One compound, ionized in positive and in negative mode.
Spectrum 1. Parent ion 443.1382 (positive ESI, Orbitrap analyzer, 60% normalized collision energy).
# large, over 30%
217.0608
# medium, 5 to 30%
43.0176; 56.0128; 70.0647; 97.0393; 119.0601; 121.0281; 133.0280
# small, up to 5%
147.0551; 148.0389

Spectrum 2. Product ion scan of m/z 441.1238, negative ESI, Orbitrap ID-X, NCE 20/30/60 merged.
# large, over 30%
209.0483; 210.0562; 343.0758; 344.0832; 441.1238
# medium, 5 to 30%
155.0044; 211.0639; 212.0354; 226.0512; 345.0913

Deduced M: 442.1309 from 443.1382 as [M+H]+; 442.1311 from 441.1238 as [M-H]-.
1. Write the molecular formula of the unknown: C21H22N4O5S
2. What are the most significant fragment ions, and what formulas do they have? from the [M-H]- precursor, 345.0913 C17H17N2O4S-; 344.0832 C17H16N2O4S-; 343.0758 C17H15N2O4S-; 210.0562 C13H8NO2-
3. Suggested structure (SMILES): Cc1nc(COc2ccc(C(=O)Nc3ccc(S(=O)(=O)N(C)C4CC4)cc3)cc2)no1
